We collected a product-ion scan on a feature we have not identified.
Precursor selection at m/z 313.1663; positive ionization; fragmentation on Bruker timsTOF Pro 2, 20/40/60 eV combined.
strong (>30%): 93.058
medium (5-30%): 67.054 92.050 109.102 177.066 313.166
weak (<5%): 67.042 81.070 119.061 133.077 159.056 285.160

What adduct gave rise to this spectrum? [M+H]+
Which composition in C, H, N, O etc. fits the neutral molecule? C17H20N4O2
Predicted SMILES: O=C(OCC1CC2CCC1C2)c1cn(Cc2cccnc2)nn1
